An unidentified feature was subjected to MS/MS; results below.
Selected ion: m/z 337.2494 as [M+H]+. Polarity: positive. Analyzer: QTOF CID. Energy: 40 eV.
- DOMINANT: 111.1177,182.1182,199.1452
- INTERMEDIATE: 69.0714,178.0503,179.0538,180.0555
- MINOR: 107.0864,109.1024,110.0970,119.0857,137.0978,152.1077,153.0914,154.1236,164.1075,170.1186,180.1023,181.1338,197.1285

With [M+H]+ as the ion type, we get M = 337.2494 - 1.0073 = 336.2421.
Q: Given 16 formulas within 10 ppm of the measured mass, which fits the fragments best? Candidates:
C12H32N8OS +0.4 ppm, 81%
C19H32N2O3 +2.5 ppm, 82%
C13H33N6O2P +5.5 ppm, 68%
C12H29FN8O2 +7.1 ppm, 65%
Assigned: C19H32N2O3; ppm error +2.5; rings + double bonds 5.
Fragment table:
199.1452 C10H19N2O2+, loss of C9H14O
182.1182 C10H16NO2+, loss of C9H17NO
178.0503 C9H8NO3+, loss of C10H25N
111.1177 C8H15+, loss of C11H18N2O3
69.0714 C5H9+, loss of C14H24N2O3
Candidate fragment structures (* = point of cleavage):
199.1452 *N1CCC(C2OCCC2C(N)=O)CC1
111.1177 *C1(C)CCCCCC1
Hence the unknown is CC1(C(=O)N2CCC(C3OCCC3C(N)=O)CC2)CCCCCC1, corresponding to C19H32N2O3.
A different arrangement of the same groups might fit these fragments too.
